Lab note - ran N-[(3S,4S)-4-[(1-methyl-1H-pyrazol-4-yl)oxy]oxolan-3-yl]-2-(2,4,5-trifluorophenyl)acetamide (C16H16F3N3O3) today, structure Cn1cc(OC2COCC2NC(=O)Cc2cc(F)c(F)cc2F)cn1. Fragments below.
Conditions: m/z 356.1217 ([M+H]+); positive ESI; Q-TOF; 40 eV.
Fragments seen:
**dominant [over 30%]** 145.0269 [C7H4F3+]	167.0823	111.0562
**intermediate [5 to 30%]** 99.0554 [C4H7N2O+]	190.0483 [C8H7F3NO+]	184.1084 [C8H14N3O2+]	242.0809	139.0879	149.0719	137.0718	125.0712 [C6H9N2O+]	123.0557 [C6H7N2O+]
Collision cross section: 171.4
